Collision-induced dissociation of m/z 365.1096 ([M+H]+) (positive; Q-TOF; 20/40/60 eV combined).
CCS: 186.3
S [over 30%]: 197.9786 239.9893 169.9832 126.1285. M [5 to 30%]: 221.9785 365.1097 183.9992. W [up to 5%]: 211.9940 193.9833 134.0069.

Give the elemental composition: C18H21ClN2O2S. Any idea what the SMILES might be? O=C1Nc2cc(Cl)ccc2SC1CC(=O)N(C1CCCC1)C1CC1.
